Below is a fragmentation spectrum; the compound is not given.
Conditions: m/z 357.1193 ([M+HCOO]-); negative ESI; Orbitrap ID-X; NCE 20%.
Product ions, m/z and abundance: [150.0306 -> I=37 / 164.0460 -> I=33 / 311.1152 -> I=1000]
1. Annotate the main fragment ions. 311.1152 C16H15N4O3-, 164.0460 C7H6N3O2-, 150.0306 C6H4N3O2-
2. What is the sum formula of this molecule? C16H16N4O3
3. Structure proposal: CCc1ccc(NC(=O)Cn2cnc3onc(C)c3c2=O)cc1
4. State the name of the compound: N-(4-ETHYLPHENYL)-2-{3-METHYL-4-OXO-4H,5H-[1,2]OXAZOLO[5,4-D]PYRIMIDIN-5-YL}ACETAMIDE
